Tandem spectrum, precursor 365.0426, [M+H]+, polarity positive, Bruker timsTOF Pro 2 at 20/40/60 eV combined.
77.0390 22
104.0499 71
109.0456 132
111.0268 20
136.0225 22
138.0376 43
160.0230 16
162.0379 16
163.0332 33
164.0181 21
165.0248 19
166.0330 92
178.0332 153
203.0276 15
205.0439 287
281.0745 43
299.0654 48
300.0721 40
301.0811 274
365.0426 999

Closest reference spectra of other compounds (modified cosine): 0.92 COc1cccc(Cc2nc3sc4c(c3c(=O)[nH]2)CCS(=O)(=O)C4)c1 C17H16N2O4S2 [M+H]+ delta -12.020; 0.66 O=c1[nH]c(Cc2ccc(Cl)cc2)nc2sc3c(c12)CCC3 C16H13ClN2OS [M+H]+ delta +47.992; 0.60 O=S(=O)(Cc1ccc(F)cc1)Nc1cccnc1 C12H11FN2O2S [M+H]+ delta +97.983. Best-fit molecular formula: C16H13FN2O3S2. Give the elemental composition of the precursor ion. C16H14FN2O3S2+. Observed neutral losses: O2S (sulfur dioxide) to 301.0811. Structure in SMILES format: Fc1ccccc1Cc1nc2sc3c(c2c(=O)[nH]1)CCS(=O)(=O)C3.
